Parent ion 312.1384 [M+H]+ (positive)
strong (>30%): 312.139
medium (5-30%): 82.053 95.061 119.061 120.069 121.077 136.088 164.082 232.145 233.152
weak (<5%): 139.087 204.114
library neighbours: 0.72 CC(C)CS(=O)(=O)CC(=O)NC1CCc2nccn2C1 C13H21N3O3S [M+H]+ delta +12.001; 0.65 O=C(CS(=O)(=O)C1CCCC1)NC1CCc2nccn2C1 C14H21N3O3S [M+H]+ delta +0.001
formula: C14H21N3O3S
name: N-{5H,6H,7H,8H-imidazo[1,2-a]pyridin-6-yl}-1-methanesulfonylcyclopentane-1-carboxamide
smiles: CS(=O)(=O)C1(C(=O)NC2CCc3nccn3C2)CCCC1
instrument: Bruker timsTOF Pro 2
collision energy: stepped 20/40/60 eV
ccs: 163.6
